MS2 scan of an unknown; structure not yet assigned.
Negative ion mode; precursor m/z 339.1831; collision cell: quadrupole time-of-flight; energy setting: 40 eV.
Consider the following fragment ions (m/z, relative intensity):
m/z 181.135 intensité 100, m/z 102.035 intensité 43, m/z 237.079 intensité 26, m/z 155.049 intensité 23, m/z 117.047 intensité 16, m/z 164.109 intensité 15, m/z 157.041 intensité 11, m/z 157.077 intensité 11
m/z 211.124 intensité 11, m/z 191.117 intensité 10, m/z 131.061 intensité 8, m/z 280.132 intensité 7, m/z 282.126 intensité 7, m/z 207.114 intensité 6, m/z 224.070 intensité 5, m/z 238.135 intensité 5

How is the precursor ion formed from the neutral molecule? [M-H]-. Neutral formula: C19H24N4O2. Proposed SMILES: O=C(CNc1ccc(C#N)cc1)NC1(C(=O)NCC=C)CCCCC1.
